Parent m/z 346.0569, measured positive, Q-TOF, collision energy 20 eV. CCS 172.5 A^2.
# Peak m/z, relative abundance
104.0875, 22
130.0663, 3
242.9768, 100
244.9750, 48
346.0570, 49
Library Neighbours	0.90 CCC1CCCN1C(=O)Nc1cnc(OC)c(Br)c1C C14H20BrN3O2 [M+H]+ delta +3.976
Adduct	[M+H]+
Neutral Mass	345.0488
Formula	C13H17BrFN3O2
Fragments	242.9768 C8H8BrN2O2+, 130.0663 C6H9FNO+, 104.0875 C5H11FN+
Smiles	n1cc(NC(=O)N2CCC(CF)C2)c(C)c(Br)c1OC
